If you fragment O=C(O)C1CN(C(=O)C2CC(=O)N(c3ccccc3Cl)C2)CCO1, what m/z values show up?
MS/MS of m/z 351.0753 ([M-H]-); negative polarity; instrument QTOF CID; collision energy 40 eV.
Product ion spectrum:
strong (>30%): 130.051 [C5H8NO3-]
medium (5-30%): 90.034 [C6H4N-] 99.007 [C4H3O3-] 168.067 [C8H10NO3-]
CCS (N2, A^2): 200.2
